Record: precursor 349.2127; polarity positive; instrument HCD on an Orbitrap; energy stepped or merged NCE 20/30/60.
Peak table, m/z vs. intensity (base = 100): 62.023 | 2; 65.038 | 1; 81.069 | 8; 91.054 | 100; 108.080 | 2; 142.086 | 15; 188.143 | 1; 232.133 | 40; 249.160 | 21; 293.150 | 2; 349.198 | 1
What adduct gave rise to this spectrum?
[M+H]+
Formula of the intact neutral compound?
C19H28N2O4
Candidate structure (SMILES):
CC(C)(C)OC(=O)NC1CCCC(NC(=O)OCc2ccccc2)C1
